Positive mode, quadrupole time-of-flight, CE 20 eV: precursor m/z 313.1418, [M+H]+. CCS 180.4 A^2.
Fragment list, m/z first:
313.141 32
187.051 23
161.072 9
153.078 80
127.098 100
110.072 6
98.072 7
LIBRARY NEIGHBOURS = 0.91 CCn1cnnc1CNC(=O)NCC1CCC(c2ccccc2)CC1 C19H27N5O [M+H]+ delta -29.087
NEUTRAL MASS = 312.1335
FORMULA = C15H16N6O2
FRAGMENTS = 187.051 C10H7N2O2+; 153.078 C6H9N4O+; 127.098 C5H11N4+
GROUPS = urea, benzene ring
NAME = 3-[(4-ethyl-4H-1,2,4-triazol-3-yl)methyl]-1-(5-phenyl-1,2-oxazol-3-yl)urea
SMILES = c1ccc(-c2cc(NC(=O)NCc3nncn3CC)no2)cc1
